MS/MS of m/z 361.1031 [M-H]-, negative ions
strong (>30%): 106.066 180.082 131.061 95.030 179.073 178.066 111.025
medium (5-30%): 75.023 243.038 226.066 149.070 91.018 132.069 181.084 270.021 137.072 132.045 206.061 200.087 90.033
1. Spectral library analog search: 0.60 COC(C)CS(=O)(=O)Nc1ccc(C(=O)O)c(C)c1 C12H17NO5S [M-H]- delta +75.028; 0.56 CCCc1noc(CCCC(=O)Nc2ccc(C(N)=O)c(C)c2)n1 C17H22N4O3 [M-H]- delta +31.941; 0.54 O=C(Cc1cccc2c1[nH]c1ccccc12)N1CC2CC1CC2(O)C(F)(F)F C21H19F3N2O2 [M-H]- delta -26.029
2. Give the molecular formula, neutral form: C18H19FN2O3S
3. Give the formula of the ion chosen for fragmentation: C18H18FN2O3S-
4. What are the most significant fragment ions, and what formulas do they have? 132.045 C8H6NO-, 131.061 C8H7N2-, 106.066 C7H8N-, 95.030 C6H4F-, 75.023 C6H3-
5. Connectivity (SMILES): Cc1cccc(NS(=O)(=O)c2ccccc2F)c1C(=O)N1CCCC1
6. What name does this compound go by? 2-fluoro-N-[3-methyl-2-(pyrrolidine-1-carbonyl)phenyl]benzene-1-sulfonamide
7. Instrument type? Bruker timsTOF Pro 2
8. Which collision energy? 60 eV
9. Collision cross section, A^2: 180.9
